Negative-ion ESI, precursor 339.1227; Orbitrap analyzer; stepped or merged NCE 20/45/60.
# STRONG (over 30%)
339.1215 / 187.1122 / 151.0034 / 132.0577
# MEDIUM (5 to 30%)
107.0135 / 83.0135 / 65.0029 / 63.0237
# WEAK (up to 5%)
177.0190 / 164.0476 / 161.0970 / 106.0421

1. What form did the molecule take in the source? [M-H]-
2. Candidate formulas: C15H21ClN4O3 (-0.7 ppm), C10H18F2N6O5 (-2.1 ppm), C20H20O5 (-3.2 ppm), C12H22ClFN4O4 (-4.1 ppm); 33 CHNOPSFCl formulas within 5 ppm
3. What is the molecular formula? C20H20O5
4. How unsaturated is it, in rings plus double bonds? 11
5. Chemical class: Phenylpropanoids and polyketides > Flavonoids > Flavans
6. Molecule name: Licoflavanone
7. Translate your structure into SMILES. CC(C)=CCc1cc(C2CC(=O)c3c(O)cc(O)cc3O2)ccc1O
